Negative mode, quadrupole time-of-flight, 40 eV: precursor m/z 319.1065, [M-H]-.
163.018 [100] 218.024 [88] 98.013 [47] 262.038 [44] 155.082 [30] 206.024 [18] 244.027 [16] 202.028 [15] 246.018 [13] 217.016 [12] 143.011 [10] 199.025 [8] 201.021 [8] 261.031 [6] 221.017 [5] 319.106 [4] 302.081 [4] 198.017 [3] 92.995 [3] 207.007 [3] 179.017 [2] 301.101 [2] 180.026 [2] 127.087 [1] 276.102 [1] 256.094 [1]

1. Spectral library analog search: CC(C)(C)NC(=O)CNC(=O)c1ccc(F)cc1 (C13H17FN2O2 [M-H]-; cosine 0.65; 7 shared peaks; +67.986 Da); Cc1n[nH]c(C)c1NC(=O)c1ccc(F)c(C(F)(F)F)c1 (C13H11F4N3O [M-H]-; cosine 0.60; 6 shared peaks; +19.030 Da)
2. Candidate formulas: C12H21FN4OS2 (-1.0 ppm), C11H17FN4O6 (+1.8 ppm), C12H13FN8O2 (-2.4 ppm), C14H16F4N2O2 (-3.2 ppm), C7H16F4N8S (-5.3 ppm); 59 CHNOPSFCl formulas within 10 ppm
3. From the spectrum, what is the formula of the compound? C14H16F4N2O2
4. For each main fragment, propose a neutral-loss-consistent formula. 218.024 C9H4F4NO-; 163.018 C7H3F4-; 98.013 C3H2N2O2-
5. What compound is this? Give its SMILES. CC(C)(C)C(NC(=O)c1ccc(F)c(C(F)(F)F)c1)C(N)=O
